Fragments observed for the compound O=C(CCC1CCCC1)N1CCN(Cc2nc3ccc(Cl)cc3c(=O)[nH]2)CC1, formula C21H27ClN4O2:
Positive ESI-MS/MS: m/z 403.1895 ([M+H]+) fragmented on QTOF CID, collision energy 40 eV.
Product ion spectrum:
MZ  height  ion
99.092  100.0  C5H11N2+
223.181  72.8  C13H23N2O+
279.102  27.4  C13H16ClN4O+
168.139  10.5  C10H18NO+
79.055  7.4  C6H7+
107.086  6.9  C8H11+
194.155  5.4  C12H20NO+
236.059  2.6  C11H11ClN3O+
Ion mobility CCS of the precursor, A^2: 202.6
